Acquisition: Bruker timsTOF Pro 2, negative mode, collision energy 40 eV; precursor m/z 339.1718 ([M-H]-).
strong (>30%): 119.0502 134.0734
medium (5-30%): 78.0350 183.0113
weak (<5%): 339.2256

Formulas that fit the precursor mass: C20H24N2O3 (+1.1 ppm), C13H29FN4OS2 (+7.0 ppm), C14H29ClN2O5 (+7.6 ppm); 42 CHNOPSFCl formulas within 10 ppm. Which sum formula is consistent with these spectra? C20H24N2O3. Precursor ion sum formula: C20H23N2O3-. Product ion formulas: 134.0734 C9H10O-; 119.0502 C8H7O-; 78.0350 C5H4N-. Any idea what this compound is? 2-(4-methoxyphenyl)-N-[(2R,3S)-2-(pyridin-3-yl)oxolan-3-yl]butanamide. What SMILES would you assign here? c1(OC)ccc(C(CC)C(=O)NC2CCOC2c2cccnc2)cc1.
